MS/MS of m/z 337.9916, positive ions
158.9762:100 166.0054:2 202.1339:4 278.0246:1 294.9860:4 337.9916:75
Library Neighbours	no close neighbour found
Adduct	[M+H]+
Neutral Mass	336.9843
Formula	C14H9Cl2N3OS
Precursor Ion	C14H10Cl2N3OS+
Fragments	158.9762 C7H5Cl2+
Groups	thioether; benzene ring; pyridine; aryl chloride
Smiles	O=c1nc(SCc2ccc(Cl)c(Cl)c2)nc2ccccn12
Instrument	Orbitrap ID-X
Collision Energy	NCE 20%
